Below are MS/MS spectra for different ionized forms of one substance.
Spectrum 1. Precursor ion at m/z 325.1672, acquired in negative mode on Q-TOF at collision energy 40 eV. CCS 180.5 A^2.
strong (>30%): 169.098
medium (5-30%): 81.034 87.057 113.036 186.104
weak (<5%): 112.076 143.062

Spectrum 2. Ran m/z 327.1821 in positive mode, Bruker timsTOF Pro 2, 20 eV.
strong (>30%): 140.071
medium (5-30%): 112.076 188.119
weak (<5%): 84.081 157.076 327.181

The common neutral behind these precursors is 326.1745 from 325.1672 as [M-H]-, 326.1748 from 327.1821 as [M+H]+.
1. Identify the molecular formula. C18H22N4O2
2. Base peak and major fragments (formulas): from the [M-H]- precursor, 186.104 C11H12N3-; 169.098 C8H13N2O2-; 113.036 C4H5N2O2-; 87.057 C3H7N2O-; 81.034 C5H5O-
3. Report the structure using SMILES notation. CN(Cc1cc(-c2ccccc2)[nH]n1)C(=O)CN1CCCCC1=O
